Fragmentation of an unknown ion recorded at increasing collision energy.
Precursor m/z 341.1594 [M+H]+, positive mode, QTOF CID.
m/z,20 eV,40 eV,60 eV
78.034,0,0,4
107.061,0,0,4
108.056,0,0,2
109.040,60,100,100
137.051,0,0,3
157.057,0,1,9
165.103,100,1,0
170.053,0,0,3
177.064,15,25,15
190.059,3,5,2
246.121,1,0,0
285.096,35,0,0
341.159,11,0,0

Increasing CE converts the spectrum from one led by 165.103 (C9H13N2O+) to one led by 109.040 (C5H5N2O+).
1. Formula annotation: C16H19F3N4O
2. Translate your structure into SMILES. Cc1cc(C(=O)N(CC(F)(F)F)c2ccccn2)nn1C(C)(C)C
